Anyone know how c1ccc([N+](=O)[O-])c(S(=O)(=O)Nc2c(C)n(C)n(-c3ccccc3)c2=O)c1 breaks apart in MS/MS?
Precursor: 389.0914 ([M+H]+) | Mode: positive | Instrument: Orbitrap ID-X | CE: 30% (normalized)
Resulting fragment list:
| Ion m/z | Height | Ion |
| ----- | ----- | ----- |
| 42.0337 | 0.025 |  |
| 56.0493 | 0.062 |  |
| 57.0571 | 0.023 |  |
| 83.0600 | 0.512 | C4H7N2+ |
| 84.0679 | 0.677 | C4H8N2+ |
| 202.0976 | 0.174 | C11H12N3O+ |
| 203.1054 | 1.000 |  |
